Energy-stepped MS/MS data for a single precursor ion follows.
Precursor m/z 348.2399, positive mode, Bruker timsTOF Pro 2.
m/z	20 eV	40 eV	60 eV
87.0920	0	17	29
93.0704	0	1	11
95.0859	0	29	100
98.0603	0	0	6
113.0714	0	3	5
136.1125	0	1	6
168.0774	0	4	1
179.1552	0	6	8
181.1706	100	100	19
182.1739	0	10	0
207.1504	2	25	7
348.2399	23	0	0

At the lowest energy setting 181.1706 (C11H21N2+) is the base peak; at the highest, 95.0859 (C7H11+) is.
Adduct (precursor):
[M+H]+
Q: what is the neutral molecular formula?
C18H29N5O2
Enter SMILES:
Cc1noc(CCCNC(=O)N2CCN(C3CC4CCC3C4)CC2)n1
Compound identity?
4-{bicyclo[2.2.1]heptan-2-yl}-N-[3-(3-methyl-1,2,4-oxadiazol-5-yl)propyl]piperazine-1-carboxamide
